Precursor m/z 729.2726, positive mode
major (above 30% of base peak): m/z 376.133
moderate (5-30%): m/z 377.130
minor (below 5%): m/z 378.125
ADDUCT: [2M+Na]+
FORMULA: C16H23N3O4S
RDBE: 7
INSTRUMENT: Bruker timsTOF Pro 2
COLLISION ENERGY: 20 eV
CCS: 278.1
